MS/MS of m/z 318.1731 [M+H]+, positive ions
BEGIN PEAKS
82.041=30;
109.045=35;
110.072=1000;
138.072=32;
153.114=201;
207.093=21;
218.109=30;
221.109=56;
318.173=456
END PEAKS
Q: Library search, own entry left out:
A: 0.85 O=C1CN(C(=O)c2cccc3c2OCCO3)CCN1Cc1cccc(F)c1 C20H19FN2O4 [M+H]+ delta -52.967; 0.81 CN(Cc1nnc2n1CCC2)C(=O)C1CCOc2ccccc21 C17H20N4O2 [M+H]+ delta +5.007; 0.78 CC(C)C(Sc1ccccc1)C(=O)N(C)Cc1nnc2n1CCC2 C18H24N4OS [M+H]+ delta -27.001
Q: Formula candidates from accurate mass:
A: C16H20FN5O (+2.0 ppm), C16H23N5S (-5.0 ppm), C17H29Cl2N (-5.9 ppm), C11H20F5N5 (+6.1 ppm), C13H26F3NO2S (+6.9 ppm); 24 CHNOPSFCl formulas within 10 ppm
Q: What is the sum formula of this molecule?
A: C16H20FN5O
Q: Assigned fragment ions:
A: 221.109 C12H14FN2O+, 153.114 C7H13N4+, 138.072 C8H9FN+, 110.072 C5H8N3+, 109.045 C7H6F+
Q: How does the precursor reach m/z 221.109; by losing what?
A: C4H7N3
Q: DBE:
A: 9
Q: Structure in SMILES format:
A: CCn1ncc(CNC2CCN(Cc3ccc(F)cc3)C2=O)n1
Q: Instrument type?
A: Bruker timsTOF Pro 2
Q: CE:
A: 20 eV
Q: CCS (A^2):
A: 175.8
